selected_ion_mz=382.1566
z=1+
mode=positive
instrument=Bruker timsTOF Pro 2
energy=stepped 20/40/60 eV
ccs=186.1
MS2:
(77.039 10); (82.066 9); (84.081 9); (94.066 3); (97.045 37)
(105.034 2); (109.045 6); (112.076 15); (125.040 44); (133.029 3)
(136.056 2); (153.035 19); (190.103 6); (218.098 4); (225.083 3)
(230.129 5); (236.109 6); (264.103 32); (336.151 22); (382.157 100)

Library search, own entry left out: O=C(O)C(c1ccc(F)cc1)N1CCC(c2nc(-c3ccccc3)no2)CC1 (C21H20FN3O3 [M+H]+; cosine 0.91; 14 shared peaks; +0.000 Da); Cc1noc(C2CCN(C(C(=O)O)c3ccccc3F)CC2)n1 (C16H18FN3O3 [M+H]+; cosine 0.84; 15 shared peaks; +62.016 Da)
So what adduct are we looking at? [M+H]+
Formulas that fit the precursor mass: C21H20FN3O3 (+1.2 ppm), C15H25ClFN3O5 (+6.9 ppm), C18H24FN3O3S (-7.7 ppm), C16H18F3N7O (-8.3 ppm), C18H21F6NO (-8.9 ppm); 99 CHNOPSFCl formulas within 10 ppm
Give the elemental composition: C21H20FN3O3
Formula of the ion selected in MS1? C21H21FN3O3+
Telltale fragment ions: 109.045 = fluorobenzyl; 84.081 = tetrahydropyridinium (piperidine type); 77.039 = phenyl
Count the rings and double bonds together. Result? 13
Tentative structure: O=C(O)C(c1ccccc1F)N1CCC(c2nc(-c3ccccc3)no2)CC1
